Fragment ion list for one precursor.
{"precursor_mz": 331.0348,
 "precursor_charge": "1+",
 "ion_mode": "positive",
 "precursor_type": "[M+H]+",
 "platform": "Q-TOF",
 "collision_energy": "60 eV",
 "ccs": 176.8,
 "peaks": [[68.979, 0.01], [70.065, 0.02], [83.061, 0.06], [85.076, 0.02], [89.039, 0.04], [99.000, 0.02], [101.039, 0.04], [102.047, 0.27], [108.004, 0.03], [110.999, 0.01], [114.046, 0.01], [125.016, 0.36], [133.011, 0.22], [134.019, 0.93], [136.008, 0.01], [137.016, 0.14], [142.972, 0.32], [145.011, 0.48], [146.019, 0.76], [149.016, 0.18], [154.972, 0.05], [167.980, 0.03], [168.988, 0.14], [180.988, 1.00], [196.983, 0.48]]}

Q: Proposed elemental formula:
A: C13H15ClN2O2S2
Q: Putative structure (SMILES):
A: S(=O)(=O)(c1c(C)sc2ccc(Cl)cc12)N1CCC(N)C1
Q: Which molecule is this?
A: 1-[(5-chloro-2-methyl-1-benzothiophen-3-yl)sulfonyl]pyrrolidin-3-amine
